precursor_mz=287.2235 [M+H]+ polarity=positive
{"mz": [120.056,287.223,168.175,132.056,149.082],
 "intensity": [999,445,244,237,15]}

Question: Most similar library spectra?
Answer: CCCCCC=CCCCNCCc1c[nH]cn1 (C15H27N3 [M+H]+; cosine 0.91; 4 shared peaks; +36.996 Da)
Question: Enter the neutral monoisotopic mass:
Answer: 286.2157
Question: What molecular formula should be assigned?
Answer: C17H26N4
Question: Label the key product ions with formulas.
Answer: 168.175 C11H22N+; 132.056 C7H6N3+; 120.056 C6H6N3+
Question: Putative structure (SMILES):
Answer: CC(C)(C)C1CCC(NCc2nnc3ccccn23)CC1
Question: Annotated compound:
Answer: 4-tert-butyl-N-({[1,2,4]triazolo[4,3-a]pyridin-3-yl}methyl)cyclohexan-1-amine
Question: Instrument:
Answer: Bruker timsTOF Pro 2
Question: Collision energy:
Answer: 20 eV
Question: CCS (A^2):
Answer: 175.8
